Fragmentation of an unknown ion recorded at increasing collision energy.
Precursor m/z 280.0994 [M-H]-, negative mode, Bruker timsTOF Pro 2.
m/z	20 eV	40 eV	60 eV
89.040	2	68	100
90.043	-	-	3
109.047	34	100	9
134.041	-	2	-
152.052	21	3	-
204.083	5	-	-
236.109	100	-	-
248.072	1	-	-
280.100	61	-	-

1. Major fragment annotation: 236.109 C13H15FNO2-, 152.052 C8H7FNO-, 109.047 C7H6F-
2. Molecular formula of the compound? C14H16FNO4
3. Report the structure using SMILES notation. COC1(C(=O)O)CCN(C(=O)c2cccc(F)c2C)C1
4. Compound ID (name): 1-(3-fluoro-2-methylbenzoyl)-3-methoxypyrrolidine-3-carboxylic acid
